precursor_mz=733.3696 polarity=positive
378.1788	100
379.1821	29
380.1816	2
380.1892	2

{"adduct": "[2M+Na]+", "formula": "C20H25N3O3", "instrument": "Bruker timsTOF Pro 2", "collision_energy": "20 eV", "ccs": "270.7"}
